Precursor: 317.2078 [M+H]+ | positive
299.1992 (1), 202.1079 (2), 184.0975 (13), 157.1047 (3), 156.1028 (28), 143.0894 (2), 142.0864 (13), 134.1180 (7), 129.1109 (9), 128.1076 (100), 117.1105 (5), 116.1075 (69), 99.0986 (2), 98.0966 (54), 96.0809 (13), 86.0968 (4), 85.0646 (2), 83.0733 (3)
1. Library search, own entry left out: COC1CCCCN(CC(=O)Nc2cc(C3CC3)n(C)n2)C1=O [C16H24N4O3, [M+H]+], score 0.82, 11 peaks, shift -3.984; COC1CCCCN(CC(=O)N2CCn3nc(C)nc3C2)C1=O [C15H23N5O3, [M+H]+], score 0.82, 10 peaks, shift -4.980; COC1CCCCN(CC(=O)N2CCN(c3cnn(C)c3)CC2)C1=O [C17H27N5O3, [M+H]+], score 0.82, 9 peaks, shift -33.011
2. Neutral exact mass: 316.1998
3. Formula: C15H28N2O5
4. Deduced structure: COC1CCCCN(CC(=O)N(C)CC(C)(CO)CO)C1=O
5. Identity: N-[3-hydroxy-2-(hydroxymethyl)-2-methylpropyl]-2-(3-methoxy-2-oxoazepan-1-yl)-N-methylacetamide
6. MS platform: Bruker timsTOF Pro 2
7. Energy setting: 40 eV
8. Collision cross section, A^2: 171.1
